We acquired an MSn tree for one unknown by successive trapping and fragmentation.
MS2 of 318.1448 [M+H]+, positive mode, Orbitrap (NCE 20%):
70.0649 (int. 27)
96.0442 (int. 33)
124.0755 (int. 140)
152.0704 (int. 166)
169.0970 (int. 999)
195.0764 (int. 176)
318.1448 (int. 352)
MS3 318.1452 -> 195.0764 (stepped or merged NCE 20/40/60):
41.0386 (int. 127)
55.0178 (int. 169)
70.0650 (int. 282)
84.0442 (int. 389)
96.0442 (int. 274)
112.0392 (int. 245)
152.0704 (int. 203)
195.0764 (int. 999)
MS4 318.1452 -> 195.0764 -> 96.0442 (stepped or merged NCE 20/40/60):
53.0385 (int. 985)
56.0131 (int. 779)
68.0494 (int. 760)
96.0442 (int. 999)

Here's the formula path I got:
C16H20N3O4+ -(C7H9NO)-> C9H11N2O3+ -(C4H5NO2)-> C5H6NO+
1. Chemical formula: C16H19N3O4
2. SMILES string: COc1ccc(NC(=O)N2CC(CN3C(=O)CCC3=O)C2)cc1
